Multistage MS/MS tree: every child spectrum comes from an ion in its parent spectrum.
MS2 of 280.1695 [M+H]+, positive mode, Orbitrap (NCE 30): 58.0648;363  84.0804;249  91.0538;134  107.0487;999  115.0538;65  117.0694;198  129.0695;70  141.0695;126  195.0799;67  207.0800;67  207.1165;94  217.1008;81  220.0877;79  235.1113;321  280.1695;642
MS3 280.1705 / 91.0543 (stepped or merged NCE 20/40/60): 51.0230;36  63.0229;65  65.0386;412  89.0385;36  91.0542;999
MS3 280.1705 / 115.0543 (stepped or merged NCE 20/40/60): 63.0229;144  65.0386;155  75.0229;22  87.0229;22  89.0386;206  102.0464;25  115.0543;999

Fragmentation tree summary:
C19H22NO+, minus C12H15NO gives C7H7+
C19H22NO+, minus C10H15NO gives C9H7+
{"formula": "C19H21NO", "class": "Organoheterocyclic compounds > Benzoxepines > Dibenzoxepines", "smiles": "N(C)(C)CCC=C1c2ccccc2COc2ccccc21", "name": "doxepin"}
